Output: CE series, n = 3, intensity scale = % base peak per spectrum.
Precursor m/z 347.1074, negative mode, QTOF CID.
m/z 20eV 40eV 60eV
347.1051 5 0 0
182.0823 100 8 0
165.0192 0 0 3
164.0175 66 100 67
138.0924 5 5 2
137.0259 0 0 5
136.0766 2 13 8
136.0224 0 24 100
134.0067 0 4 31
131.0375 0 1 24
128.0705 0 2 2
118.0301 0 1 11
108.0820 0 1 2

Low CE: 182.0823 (C9H12NO3-) most intense. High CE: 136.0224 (C7H6NS-) most intense.
Fragmented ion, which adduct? [M-H]-. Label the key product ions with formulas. 182.0823 C9H12NO3-, 164.0175 C8H6NOS-, 136.0766 C8H10NO-, 136.0224 C7H6NS-, 134.0067 C7H4NS-, 131.0375 C8H5NO-, 118.0301 C7H4NO-. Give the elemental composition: C17H20N2O4S. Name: 1-[3-(3-oxo-3,4-dihydro-2H-1,4-benzothiazin-4-yl)propanoyl]piperidine-2-carboxylic acid. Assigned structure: O=C(O)C1CCCCN1C(=O)CCN1C(=O)CSc2ccccc21.
